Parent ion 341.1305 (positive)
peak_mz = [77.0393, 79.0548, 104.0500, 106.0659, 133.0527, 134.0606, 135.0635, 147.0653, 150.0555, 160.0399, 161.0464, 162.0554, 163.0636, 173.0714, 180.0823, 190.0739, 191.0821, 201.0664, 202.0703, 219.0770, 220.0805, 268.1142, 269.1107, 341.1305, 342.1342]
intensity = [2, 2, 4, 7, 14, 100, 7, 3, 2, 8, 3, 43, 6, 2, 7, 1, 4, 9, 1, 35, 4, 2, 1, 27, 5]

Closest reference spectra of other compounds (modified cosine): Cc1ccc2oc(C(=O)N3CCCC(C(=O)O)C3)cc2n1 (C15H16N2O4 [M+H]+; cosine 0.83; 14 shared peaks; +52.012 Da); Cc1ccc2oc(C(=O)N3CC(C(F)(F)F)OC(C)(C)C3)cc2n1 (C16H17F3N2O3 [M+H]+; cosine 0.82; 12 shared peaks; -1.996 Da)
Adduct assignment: [M+H]+
Which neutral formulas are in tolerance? C19H17FN2O3 (+2.7 ppm), C13H19F3N2O5 (-4.1 ppm), C17H17ClN6 (+8.5 ppm); 71 CHNOPSFCl formulas within 10 ppm
Predicted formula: C19H17FN2O3
What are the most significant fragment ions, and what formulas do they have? 219.0770 C11H11N2O3+, 201.0664 C11H9N2O2+, 180.0823 C10H11FNO+, 162.0554 C9H8NO2+, 133.0527 C8H7NO+, 104.0500 C7H6N+
Q: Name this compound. 5-(3-fluorophenyl)-1-{5-methylfuro[3,2-b]pyridine-2-carbonyl}pyrrolidin-3-ol
Structural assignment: Cc1ccc2oc(C(=O)N3CC(O)CC3c3cccc(F)c3)cc2n1
MS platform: Bruker timsTOF Pro 2
Which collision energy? 40 eV
Collision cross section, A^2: 178.7
